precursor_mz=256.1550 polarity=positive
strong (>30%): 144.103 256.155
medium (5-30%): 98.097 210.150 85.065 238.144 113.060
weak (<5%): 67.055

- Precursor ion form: [M+H]+
- Formula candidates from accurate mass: C10H22FNO5 (-1.9 ppm), C13H21NO4 (+2.6 ppm), C11H23F2NOS (+3.5 ppm), C7H22N5O3P (+6.7 ppm), C14H22FNS (+7.9 ppm); 9 CHNOPSFCl formulas within 10 ppm
- What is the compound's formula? C13H21NO4
- What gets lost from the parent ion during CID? H2O (water) to 238.144, CH2O2 (formic acid (or H2O + CO)) to 210.150
- Inferred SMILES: CC1CCCN(C(=O)C2CCCOC2)C1C(=O)O
- Any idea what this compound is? 3-methyl-1-(oxane-3-carbonyl)piperidine-2-carboxylic acid
- MS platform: Bruker timsTOF Pro 2
- Which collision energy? 20 eV
- Collision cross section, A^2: 152.9
